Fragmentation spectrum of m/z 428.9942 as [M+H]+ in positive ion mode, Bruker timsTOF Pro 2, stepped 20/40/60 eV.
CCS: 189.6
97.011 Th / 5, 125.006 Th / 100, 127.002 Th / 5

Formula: C16H17BrN2O3S2
Smiles: Cc1ccsc1C(=O)N1CCN(S(=O)(=O)c2cccc(Br)c2)CC1
Name: 1-(3-bromobenzenesulfonyl)-4-(3-methylthiophene-2-carbonyl)piperazine
